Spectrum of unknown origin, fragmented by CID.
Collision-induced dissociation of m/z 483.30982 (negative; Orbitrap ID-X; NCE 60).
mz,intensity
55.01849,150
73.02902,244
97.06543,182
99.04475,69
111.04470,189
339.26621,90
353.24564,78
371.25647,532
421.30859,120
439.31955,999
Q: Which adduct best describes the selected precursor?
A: [M-H]-
Q: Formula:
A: C30H44O5
Q: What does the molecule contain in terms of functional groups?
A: carboxylic acid; ketone; steroid-type tetracycle
Q: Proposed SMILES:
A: C(CCC(C(=O)O)C1CCC2(C)C3=C(CCC12C)C1(C)CCC(=O)C(C)(C)C1CC3)=C(C)C(=O)O
Q: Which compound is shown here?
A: (24E)-3-Oxolanosta-8,24-diene-21,26-dioic acid
